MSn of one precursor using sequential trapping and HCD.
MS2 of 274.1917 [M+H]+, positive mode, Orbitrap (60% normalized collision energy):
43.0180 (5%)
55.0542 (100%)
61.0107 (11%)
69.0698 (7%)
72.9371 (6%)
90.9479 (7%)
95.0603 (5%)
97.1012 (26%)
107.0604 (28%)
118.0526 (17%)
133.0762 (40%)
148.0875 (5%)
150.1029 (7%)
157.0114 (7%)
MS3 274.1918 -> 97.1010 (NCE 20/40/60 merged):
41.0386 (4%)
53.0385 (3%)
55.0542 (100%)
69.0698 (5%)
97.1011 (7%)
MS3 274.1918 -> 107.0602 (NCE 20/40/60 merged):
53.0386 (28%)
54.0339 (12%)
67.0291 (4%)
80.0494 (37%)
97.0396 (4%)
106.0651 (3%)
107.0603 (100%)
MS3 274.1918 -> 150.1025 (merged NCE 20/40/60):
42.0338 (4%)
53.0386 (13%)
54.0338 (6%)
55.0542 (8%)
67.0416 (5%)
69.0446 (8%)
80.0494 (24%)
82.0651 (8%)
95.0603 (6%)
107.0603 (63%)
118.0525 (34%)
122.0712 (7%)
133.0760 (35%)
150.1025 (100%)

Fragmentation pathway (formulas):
C16H24N3O+ -(C9H11N3O)-> C7H13+
C16H24N3O+ -(C10H17NO)-> C6H7N2+
C16H24N3O+ -(C8H12O)-> C8H12N3+
Candidate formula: C16H23N3O. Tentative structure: CC1(C)CCC(C(=O)NC2(c3ncccn3)CCC2)C1.
